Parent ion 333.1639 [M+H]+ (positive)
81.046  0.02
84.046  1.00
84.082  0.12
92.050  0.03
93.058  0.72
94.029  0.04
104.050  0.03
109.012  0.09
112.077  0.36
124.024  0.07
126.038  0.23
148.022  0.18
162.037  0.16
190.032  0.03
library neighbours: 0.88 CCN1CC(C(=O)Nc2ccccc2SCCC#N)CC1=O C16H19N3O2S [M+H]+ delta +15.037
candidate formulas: C18H24N2O2S (+2.3 ppm), C10H20N8O5 (+2.9 ppm), C12H27Cl2FN4O (+6.1 ppm), C11H24F3N4O2P (-6.8 ppm); 53 CHNOPSFCl formulas within 10 ppm
formula: C18H24N2O2S
smiles: C1CCCC1Sc1ccccc1NC(=O)C1CC(=O)N(CC)C1
instrument: Bruker timsTOF Pro 2
collision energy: 60 eV
ccs: 187.2
